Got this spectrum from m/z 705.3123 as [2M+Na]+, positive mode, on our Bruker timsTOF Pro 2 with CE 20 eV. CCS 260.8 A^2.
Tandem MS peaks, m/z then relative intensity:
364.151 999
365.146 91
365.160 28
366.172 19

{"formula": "C16H19N7O2"}
